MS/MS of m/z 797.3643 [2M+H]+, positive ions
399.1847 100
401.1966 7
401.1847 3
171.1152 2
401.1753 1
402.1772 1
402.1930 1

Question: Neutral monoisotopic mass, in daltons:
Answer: 398.1776
Question: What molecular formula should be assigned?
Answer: C21H26N4O2S
Question: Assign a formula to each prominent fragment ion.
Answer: 399.1847 C21H27N4O2S+
Question: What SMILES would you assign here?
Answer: C1CCC12CN(C(=O)Nc1nnc(C3CCOCC3)s1)CC2c1ccccc1
Question: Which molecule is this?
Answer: N-[5-(oxan-4-yl)-1,3,4-thiadiazol-2-yl]-8-phenyl-6-azaspiro[3.4]octane-6-carboxamide
Question: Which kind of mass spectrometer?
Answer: Bruker timsTOF Pro 2
Question: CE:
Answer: 40 eV
Question: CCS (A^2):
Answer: 292.8
